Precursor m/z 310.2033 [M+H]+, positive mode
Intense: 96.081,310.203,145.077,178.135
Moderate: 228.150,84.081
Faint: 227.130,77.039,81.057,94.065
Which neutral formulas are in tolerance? C18H23N5 (+2.2 ppm), C12H25F2N5O2 (-5.2 ppm), C15H29F2NOS (+7.2 ppm), C15H27N5S (-8.7 ppm), C12H28ClN5O2 (+9.3 ppm); 16 CHNOPSFCl formulas within 10 ppm. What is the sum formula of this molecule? C18H23N5. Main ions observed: 228.150 C14H18N3+, 178.135 C10H16N3+, 145.077 C9H9N2+, 96.081 C6H10N+, 84.081 C5H10N+. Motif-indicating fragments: 77.039 = phenyl. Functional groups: tertiary amine, benzene ring, pyrrolidine, imidazole, pyrazole. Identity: 1-methyl-2-({2-[(4-methyl-1H-pyrazol-1-yl)methyl]pyrrolidin-1-yl}methyl)-1H-1,3-benzodiazole. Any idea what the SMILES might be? Cc1cnn(CC2CCCN2Cc2nc3ccccc3n2C)c1. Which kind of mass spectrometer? Bruker timsTOF Pro 2. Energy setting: stepped 20/40/60 eV. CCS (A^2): 173.4.
